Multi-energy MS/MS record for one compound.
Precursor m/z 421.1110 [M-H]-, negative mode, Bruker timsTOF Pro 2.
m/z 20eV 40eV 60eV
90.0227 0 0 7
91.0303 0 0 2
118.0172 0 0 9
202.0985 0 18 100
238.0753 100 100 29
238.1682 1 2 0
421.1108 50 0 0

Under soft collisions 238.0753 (C11H13ClN3O-) leads; under hard collisions 202.0985 (C11H12N3O-) leads.
Fragmentation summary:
238.0753 C11H13ClN3O-, 202.0985 C11H12N3O-
What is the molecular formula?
C19H23ClN4O3S
Compound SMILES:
CS(=O)(=O)Nc1ccc(CNc2ncc(C(=O)N3CCCCC3)cc2Cl)cc1
